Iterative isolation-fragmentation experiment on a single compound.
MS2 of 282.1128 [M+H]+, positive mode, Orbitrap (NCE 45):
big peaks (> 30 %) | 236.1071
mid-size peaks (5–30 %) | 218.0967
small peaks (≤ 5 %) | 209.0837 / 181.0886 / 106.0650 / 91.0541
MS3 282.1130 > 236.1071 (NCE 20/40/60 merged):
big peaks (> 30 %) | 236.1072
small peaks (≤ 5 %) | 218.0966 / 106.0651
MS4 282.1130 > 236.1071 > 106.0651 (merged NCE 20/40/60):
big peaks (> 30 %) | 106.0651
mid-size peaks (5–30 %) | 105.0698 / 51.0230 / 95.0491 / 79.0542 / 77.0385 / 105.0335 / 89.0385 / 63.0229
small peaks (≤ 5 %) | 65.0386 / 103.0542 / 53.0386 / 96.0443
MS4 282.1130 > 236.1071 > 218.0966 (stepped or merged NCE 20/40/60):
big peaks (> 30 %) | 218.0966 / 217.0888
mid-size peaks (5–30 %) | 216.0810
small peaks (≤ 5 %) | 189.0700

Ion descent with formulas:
C17H16NO3+ -(CH2O2)-> C16H14NO+ -(C9H6O)-> C7H8N+
C17H16NO3+ -(CH2O2)-> C16H14NO+ -(H2O)-> C16H12N+
Question: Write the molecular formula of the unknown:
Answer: C17H15NO3
Question: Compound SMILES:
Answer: CC(C(=O)O)c1ccc(N2Cc3ccccc3C2=O)cc1
Question: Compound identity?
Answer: indoprofen
